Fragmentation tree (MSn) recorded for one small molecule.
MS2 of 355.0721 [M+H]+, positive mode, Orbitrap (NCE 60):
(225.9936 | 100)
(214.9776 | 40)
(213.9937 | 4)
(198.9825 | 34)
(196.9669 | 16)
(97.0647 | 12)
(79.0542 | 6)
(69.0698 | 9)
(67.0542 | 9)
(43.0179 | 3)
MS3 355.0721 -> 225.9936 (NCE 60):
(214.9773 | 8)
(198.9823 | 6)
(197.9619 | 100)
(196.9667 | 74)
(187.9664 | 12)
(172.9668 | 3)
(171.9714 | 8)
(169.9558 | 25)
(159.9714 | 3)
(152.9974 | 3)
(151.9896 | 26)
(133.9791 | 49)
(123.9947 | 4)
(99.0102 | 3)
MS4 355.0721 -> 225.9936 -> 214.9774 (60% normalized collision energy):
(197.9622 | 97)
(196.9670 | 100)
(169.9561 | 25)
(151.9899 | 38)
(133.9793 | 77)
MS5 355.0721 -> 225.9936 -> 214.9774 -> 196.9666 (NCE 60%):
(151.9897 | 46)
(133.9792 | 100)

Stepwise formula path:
C15H17Cl2N4O2+ -(C6H11NO2)-> C9H6Cl2N3+
Q: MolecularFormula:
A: C15H16Cl2N4O2
Q: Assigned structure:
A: NC(=O)C1(CNc2cnc3cc(Cl)c(Cl)cc3n2)CCOCC1
Q: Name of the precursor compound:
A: 4-{[(6,7-dichloroquinoxalin-2-yl)amino]methyl}oxane-4-carboxamide
